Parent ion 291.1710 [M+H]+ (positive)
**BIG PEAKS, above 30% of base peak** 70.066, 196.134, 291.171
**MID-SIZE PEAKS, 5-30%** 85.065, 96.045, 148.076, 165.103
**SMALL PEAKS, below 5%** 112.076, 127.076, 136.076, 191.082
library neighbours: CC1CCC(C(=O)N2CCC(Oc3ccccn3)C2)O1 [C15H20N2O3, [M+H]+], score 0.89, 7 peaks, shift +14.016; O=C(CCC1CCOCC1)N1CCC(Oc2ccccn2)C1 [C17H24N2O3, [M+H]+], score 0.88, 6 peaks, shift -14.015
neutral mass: 290.1630
formula: C16H22N2O3
diagnostic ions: 70.066 = pyrrolinium (proline/pyrrolidine immonium)
smiles: O=C(CC1CCCCO1)N1CCC(Oc2ccccn2)C1
instrument: Bruker timsTOF Pro 2
collision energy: 20 eV
